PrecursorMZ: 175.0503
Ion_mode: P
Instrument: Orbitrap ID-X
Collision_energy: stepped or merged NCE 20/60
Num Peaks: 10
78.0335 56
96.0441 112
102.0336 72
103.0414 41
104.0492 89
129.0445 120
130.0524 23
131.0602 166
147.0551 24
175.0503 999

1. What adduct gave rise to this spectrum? [M+H]+
2. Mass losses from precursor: CO2 (carbon dioxide) to 131.0602, CH2O2 (formic acid (or H2O + CO)) to 129.0445
3. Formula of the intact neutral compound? C9H6N2O2
4. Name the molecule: 1,6-naphthyridine-4-carboxylic acid
5. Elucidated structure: O=C(O)c1ccnc2ccncc12
